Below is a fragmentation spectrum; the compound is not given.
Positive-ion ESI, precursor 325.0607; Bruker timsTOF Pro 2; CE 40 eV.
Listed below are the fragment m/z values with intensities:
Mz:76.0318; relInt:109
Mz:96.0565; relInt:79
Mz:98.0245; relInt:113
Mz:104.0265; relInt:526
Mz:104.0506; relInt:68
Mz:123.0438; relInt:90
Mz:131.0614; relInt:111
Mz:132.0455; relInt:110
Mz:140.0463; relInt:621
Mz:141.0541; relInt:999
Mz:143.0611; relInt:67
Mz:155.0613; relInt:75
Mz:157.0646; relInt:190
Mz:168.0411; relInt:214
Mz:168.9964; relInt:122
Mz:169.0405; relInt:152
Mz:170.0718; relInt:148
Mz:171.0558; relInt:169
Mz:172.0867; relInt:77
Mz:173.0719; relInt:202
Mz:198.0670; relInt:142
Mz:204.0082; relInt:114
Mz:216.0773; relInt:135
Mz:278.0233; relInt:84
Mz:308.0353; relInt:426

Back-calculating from [M+H]+, 325.0607 - 1.0073 yields a neutral mass of 324.0534 Da.
Accurate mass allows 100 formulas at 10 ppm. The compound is C12H12N4O5S (+1.8 ppm, 9 rings plus double bonds).
Interpreting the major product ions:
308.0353 C12H10N3O5S+, loss of ammonia (H3N)
204.0082 C5H6N3O4S+, loss of C7H7NO
168.9964 C7H5O3S+, loss of C5H8N4O2
140.0463 C5H6N3O2+, loss of C7H7NO3S
76.0318 C6H4+, loss of C6H9N4O5S
This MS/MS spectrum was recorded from Cn1nc(NS(=O)(=O)c2cccc(C(N)=O)c2)cc1C(=O)O, which has the formula C12H12N4O5S.
